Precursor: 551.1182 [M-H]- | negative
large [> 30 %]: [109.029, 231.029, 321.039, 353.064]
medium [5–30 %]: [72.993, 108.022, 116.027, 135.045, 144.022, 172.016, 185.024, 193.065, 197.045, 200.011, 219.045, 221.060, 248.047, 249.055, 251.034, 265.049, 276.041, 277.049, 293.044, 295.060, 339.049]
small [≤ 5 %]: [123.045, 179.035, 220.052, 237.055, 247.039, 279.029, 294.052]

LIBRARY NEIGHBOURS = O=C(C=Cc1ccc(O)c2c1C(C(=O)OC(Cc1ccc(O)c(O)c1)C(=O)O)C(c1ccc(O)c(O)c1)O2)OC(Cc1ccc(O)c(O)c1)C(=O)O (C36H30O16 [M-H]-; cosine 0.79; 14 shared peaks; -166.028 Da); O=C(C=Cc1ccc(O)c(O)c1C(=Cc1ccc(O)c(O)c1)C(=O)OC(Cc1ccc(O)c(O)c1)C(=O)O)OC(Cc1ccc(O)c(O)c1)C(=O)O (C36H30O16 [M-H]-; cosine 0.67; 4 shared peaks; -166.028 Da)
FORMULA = C28H24O12
FRAGMENTS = 353.064 C19H13O7-; 321.039 C18H9O6-; 293.044 C17H9O5-; 231.029 C12H7O5-; 109.029 C6H5O2-
CLASS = 2-arylbenzofuran flavonoids
GROUPS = carboxylic acid; ester; phenol; methoxy; benzene ring
NAME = Monomethyl lithospermate
SMILES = COC(=O)C1c2c(C=CC(=O)OC(Cc3ccc(O)c(O)c3)C(=O)O)ccc(O)c2OC1c1ccc(O)c(O)c1
INSTRUMENT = Orbitrap ID-X, MSn scans merged into one pseudo-MS2
COLLISION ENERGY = stepped or merged NCE 20/30/40/60
